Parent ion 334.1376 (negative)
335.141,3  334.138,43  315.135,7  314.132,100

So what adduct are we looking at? [M-H]-
State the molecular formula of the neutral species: C17H19F2N3O2
Which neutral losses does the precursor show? FH (hydrogen fluoride) to 314.132
Best-matching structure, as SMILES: Fc1cccc(F)c1C1(CNC(=O)c2cc(O)n(C)n2)CCCC1
Instrument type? Bruker timsTOF Pro 2
Which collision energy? 20 eV
Collision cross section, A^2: 182.9
